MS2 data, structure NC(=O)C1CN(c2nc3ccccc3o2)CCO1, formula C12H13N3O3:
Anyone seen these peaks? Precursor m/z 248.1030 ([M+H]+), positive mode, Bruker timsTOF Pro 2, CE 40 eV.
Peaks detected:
mz,intensity
120.045,68
147.056,999
159.056,106
161.071,123
175.051,262
203.082,604
Ion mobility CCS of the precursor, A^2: 149.3
